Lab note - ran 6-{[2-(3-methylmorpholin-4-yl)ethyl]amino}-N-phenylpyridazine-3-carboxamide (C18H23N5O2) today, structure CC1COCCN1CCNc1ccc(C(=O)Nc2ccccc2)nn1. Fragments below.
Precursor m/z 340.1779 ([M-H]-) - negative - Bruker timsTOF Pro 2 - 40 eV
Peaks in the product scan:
m/z | norm. int. | Ion
:--- | :--- | :---
79.030 | 6 | C4H3N2-
92.051 | 26 | C6H6N-
93.046 | 11 | C5H5N2-
94.041 | 68 | C4H4N3-
105.033 | 5 | 
106.042 | 2 | C5H4N3-
107.049 | 6 | 
118.039 | 3 | 
120.056 | 15 | C6H6N3-
120.060 | 4 | 
147.044 | 5 | 
148.054 | 3 | C7H6N3O-
183.056 | 11 | C11H7N2O-
213.078 | 98 | C11H9N4O-
221.141 | 100 | C11H17N4O-
239.090 | 10 | 
241.097 | 2 | 
310.168 | 6 | C17H20N5O-
340.180 | 49 | C18H22N5O2-
